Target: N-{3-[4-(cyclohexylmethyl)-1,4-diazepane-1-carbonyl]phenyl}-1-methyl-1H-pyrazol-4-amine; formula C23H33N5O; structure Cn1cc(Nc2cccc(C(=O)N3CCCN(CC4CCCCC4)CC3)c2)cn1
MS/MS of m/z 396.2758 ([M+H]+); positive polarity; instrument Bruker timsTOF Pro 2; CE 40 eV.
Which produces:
strong (>30%): 172.0877 [C10H10N3+] 200.0827 [C11H10N3O+]
medium (5-30%): 155.0614 [C10H7N2+] 257.1400 [C14H17N4O+]
weak (<5%): 195.1866 [C12H23N2+] 396.2763 [C23H34N5O+]
Ion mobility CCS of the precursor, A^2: 198.4
